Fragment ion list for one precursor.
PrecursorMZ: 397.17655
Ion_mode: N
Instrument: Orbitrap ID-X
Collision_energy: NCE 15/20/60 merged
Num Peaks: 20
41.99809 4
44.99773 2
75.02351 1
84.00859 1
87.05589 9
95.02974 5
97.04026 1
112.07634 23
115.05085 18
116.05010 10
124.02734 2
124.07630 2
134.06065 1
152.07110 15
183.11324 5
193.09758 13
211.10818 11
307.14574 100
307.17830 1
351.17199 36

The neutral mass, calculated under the [M+HCOO]- assumption, is 397.17655 - 44.9982 = 352.1783 Da.
22 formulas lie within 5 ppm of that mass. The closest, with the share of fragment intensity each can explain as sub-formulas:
C12H26FN6O3P -1.3 ppm, 82%
C16H24F4N2O2 +2.7 ppm, 82%
C14H24N8OS -2.9 ppm, 84%
C18H25FN2O4 -4.2 ppm, 100%
Anyone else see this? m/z 95.02974 fits C6H4F- from C18H25FN2O4 but nothing from C14H24N8OS.
Highest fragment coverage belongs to C18H25FN2O4, which deviates by -4.2 ppm and has RDBE 7.
Interpretation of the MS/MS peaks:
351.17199 C18H24FN2O4-, loss of formic acid from the adduct (CH2O2)
211.10818 C10H15N2O3-, loss of C9H11FO3
193.09758 C10H13N2O2-, loss of C9H13FO4
152.07110 C8H10NO2-, loss of C11H16FNO4
116.05010 C8H6N-, loss of C11H20FNO6
115.05085 C4H7N2O2-, loss of C15H19FO4
112.07634 C6H10NO-, loss of C13H16FNO5
95.02974 C6H4F-, loss of C13H22N2O6
87.05589 C3H7N2O-, loss of C16H19FO5
Output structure CC(O)C(NC(=O)C1CCCC1)C(=O)NCC(O)c1ccccc1F, formula C18H25FN2O4.
